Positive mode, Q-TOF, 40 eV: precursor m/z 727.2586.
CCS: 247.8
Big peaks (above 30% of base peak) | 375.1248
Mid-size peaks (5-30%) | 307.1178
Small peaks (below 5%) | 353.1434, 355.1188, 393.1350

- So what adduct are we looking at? [2M+Na]+
- Neutral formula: C16H18F2N4O3
- RDB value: 9
- Any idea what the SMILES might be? CC(=O)NC(c1nc(-c2ccnc(OC(F)F)c2)no1)C1CCCC1
